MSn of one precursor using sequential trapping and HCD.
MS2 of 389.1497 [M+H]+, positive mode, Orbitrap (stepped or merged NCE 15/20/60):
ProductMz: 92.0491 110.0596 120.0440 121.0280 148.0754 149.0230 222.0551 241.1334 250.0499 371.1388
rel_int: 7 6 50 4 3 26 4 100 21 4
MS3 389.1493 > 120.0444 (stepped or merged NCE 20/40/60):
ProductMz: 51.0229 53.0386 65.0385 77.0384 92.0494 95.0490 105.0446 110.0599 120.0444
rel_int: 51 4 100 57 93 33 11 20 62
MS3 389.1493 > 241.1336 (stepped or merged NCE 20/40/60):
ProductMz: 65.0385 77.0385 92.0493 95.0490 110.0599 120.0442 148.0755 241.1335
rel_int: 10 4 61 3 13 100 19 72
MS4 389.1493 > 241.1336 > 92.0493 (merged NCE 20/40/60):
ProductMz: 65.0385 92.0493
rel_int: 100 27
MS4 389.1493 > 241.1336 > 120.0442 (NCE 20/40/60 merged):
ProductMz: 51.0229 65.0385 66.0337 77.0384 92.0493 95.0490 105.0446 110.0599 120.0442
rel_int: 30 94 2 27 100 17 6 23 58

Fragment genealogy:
C23H21N2O4+ -(C16H15NO3)-> C7H6NO+
C23H21N2O4+ -(C8H4O3)-> C15H17N2O+ -(C9H11NO)-> C6H6N+
C23H21N2O4+ -(C8H4O3)-> C15H17N2O+ -(C8H11N)-> C7H6NO+
Formula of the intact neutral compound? C23H20N2O4. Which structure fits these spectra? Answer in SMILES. CCN(C(=O)c1cccc(NC(=O)c2ccccc2C(=O)O)c1)c1ccccc1. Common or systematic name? 2-({3-[(ETHYLANILINO)CARBONYL]ANILINO}CARBONYL)-BENZOIC ACID.
